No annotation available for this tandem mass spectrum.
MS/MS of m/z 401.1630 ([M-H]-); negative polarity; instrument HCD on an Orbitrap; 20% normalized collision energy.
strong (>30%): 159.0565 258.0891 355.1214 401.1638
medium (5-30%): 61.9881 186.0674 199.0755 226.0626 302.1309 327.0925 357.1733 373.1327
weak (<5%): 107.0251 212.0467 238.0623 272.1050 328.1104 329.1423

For [M-H]- the neutral molecule weighs 401.1630 + 1.0073 = 402.1703.
Q: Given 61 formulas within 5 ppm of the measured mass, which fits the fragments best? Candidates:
C12H27FN6O6S +1.5 ppm, 95%
C16H27F4N2O3P +1.8 ppm, 96%
C15H24ClFN8O2 +2.0 ppm, 96%
C14H24FN8O3P +2.4 ppm, 100%
C23H22N4O3 +2.7 ppm, 100%
Parsimony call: C23H22N4O3 (+2.7 ppm, RDBE 15) beats C14H24FN8O3P, which covers the fragments equally but needs more heteroatom kinds.
Fragment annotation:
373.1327 C21H17N4O3-, loss of ethylene (C2H4)
357.1733 C22H21N4O-, loss of carbon dioxide (CO2)
355.1214 C21H15N4O2-, loss of ethanol (C2H6O)
258.0891 C13H12N3O3-, loss of C10H9N
226.0626 C12H8N3O2-, loss of C11H13NO
The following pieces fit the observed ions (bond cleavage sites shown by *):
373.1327 *OC(=O)c1nn(-c2ccccc2)c(=O)cc1NCCc1c[nH]c2ccccc12
355.1214 *C(=O)c1nn(-c2ccccc2)c(=O)cc1NCCc1c[nH]c2ccccc12
258.0891 *Nc1cc(=O)n(-c2ccccc2)nc1C(=O)OCC
226.0626 *CNc1cc(=O)n(-c2ccccc2)nc1C(*)=O
Candidate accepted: c1[nH]c2ccccc2c1CCNc1cc(=O)n(-c2ccccc2)nc1C(=O)OCC, C23H22N4O3.
